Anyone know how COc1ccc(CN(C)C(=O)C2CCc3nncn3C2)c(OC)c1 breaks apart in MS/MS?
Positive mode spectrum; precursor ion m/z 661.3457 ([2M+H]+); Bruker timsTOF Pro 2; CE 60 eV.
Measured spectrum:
331.1771 31 C17H23N4O3+
151.0755 100 C9H11O2+
150.0655 8 C7H8N3O+
121.0649 9 C8H9O+
